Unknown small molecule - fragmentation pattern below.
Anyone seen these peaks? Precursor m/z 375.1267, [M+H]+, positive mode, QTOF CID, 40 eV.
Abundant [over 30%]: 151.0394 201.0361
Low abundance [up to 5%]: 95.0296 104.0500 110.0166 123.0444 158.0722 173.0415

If [M+H]+ is correct, the neutral compound is 375.1267 - 1.0073 = 374.1194 Da.
Mass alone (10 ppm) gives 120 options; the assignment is C18H16F2N4O3, error +1.0 ppm, RDBE 12.
Proposed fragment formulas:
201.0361 C9H7F2O3+, loss of C9H10N4
173.0415 C8H7F2O2+, loss of C10H10N4O
151.0394 C8H7O3+, loss of C10H10F2N4
104.0500 C7H6N+, loss of C11H11F2N3O3
Each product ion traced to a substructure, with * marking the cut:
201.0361 *C(=O)c1ccc(OC(F)F)c(OC)c1
173.0415 *c1ccc(OC(F)F)c(OC)c1
151.0394 *Oc1ccc(C(*)=O)cc1OC
The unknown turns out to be 4-(difluoromethoxy)-3-methoxy-N-[(3-phenyl-1H-1,2,4-triazol-5-yl)methyl]benzamide; its formula is C18H16F2N4O3 and its SMILES is FC(F)Oc1ccc(C(=O)NCc2nc(-c3ccccc3)n[nH]2)cc1OC.
